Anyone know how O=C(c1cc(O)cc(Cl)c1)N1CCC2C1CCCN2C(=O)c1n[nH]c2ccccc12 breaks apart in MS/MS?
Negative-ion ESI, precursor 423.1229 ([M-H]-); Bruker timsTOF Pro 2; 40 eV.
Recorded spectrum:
LARGE [above 30% of base peak]:
279.091 [C14H16ClN2O2-],423.124 [C22H20ClN4O3-]
MEDIUM [5-30%]:
170.002 [C7H5ClNO2-],240.115 [C14H14N3O-],252.115 [C15H14N3O-]
SMALL [below 5%]:
117.046 [C7H5N2-],182.001 [C8H5ClNO2-],243.115
